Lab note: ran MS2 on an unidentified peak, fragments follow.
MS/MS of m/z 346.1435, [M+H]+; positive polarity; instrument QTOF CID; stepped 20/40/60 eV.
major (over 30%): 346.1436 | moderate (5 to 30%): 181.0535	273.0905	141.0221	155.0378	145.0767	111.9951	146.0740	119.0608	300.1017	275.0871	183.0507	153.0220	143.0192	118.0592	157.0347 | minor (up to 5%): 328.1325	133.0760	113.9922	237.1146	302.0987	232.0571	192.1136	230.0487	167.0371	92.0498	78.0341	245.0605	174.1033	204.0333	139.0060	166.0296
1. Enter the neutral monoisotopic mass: 345.1356
2. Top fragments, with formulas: 300.1017 C15H15ClN5+, 273.0905 C14H14ClN4+, 181.0535 C9H10ClN2+, 155.0378 C7H8ClN2+, 145.0767 C9H9N2+, 141.0221 C6H6ClN2+, 119.0608 C7H7N2+, 111.9951 C5H3ClN+
3. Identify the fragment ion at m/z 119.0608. C7H7N2+
4. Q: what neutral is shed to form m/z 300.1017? C2H6O
5. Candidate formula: C17H20ClN5O
6. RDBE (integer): 10
7. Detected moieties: amide, aniline nitrogen, pyridine, piperazine, aryl chloride
8. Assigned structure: CCNC(=O)c1cc(N2CCN(c3ccc(Cl)cn3)CC2)ccn1
